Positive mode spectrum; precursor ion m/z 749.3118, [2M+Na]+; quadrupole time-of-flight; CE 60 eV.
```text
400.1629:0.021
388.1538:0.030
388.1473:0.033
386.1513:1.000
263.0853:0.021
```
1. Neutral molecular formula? C18H25N3O3S
